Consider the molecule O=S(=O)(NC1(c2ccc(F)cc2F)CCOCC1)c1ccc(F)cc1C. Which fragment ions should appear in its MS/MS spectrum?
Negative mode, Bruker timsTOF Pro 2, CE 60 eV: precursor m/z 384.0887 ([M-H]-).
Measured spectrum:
63.961  2.0; 73.007  10.8;
93.014  100.0; 108.037  2.2;
109.045  25.4; 113.020  23.1;
123.061  40.1; 154.997  14.7;
171.999  5.9; 173.008  19.7;
225.026  2.6; 240.050  11.1
CCS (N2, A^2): 174.4
